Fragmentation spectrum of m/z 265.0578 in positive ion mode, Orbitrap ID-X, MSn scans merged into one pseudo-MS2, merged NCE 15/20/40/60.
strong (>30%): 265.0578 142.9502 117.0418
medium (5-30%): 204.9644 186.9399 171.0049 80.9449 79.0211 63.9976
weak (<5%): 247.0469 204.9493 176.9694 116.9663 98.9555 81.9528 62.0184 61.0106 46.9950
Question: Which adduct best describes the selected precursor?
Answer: [M+Na]+
Question: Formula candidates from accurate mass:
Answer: C9H14F3O2P (+0.9 ppm), C13H10N2O3 (-2.3 ppm), C8H19ClN2S2 (+3.1 ppm); 10 CHNOPSFCl formulas within 5 ppm
Question: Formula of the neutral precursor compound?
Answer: C13H10N2O3
Question: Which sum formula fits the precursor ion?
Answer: C13H10N2NaO3+
Question: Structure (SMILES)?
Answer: O=C(O)c1ccccc1C(=O)Nc1ccccn1
